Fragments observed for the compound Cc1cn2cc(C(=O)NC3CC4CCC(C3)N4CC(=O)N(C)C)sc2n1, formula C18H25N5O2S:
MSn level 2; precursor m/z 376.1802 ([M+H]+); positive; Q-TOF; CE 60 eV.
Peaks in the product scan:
67.0417 8 "C4H5N+"
77.0399 6 "C6H5+"
80.0504 6 "C5H6N+"
81.0706 7 "C6H9+"
82.0657 100 "C5H8N+"
91.0553 5 "C7H7+"
93.0459 3 "C5H5N2+"
93.0707 6 "C7H9+"
94.0650 3 "C6H8N+"
96.0820 3 "C6H10N+"
110.0064 7
110.0604 3 "C6H8NO+"
122.0973 15 "C8H12N+"
137.0172 24 "C6H5N2S+"
139.0330 26 "C6H7N2S+"
165.0121 71 "C7H5N2OS+"
181.0436 3
182.0386 3 "C7H8N3OS+"
222.0704 6 "C10H12N3OS+"
CCS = 200.4
